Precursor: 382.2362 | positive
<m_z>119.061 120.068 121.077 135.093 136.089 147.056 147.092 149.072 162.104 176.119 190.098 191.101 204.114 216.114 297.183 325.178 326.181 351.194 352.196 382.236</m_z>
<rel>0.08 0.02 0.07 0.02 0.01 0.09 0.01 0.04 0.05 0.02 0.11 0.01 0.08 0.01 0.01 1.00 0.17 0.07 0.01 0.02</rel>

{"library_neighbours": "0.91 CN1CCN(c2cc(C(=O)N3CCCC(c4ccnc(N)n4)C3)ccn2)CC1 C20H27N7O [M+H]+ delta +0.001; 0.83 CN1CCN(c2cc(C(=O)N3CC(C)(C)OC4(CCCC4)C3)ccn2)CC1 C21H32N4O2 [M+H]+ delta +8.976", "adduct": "[M+H]+", "formula": "C20H27N7O", "smiles": "Cc1nccnc1N1CCN(C(=O)c2ccnc(N3CCN(C)CC3)c2)CC1", "instrument": "Bruker timsTOF Pro 2", "collision_energy": "40 eV", "ccs": "203.8"}
